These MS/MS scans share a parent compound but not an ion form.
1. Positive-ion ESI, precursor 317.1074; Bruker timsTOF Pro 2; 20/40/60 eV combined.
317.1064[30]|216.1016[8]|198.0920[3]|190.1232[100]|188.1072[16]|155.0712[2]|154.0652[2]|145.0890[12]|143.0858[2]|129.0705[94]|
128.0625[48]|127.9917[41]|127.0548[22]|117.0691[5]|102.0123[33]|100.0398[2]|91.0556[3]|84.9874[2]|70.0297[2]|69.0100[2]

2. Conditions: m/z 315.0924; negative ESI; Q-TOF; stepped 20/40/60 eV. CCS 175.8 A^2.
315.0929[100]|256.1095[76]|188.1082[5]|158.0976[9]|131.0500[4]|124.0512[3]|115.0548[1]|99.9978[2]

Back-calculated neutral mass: 316.1001 from 317.1074 as [M+H]+; 316.0997 from 315.0924 as [M-H]-.
Candidate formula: C15H16N4O2S. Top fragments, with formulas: from the [M+H]+ precursor, 190.1232 C12H16NO+, 129.0705 C10H9+, 128.0625 C10H8+, 127.9917 C3H2N3OS+, 102.0123 C2H4N3S+. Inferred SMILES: O=C(Nc1nncs1)N1CCOC2(CCc3ccccc32)C1.
